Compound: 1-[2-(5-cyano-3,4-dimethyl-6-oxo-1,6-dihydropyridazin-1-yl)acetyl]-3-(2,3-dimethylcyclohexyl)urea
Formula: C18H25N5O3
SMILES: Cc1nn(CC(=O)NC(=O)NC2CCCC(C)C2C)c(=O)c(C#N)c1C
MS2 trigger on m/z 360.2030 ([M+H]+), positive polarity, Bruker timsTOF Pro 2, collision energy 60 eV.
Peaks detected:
162.067 : 100, 144.056 : 3, 135.056 : 37, 134.072 : 38, 134.048 : 22, 133.040 : 3, 117.045 : 3, 107.061 : 23, 106.053 : 8, 105.045 : 4, 95.061 : 7, 93.045 : 2, 92.050 : 3, 80.050 : 10, 77.038 : 2
Ion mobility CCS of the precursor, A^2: 260.2
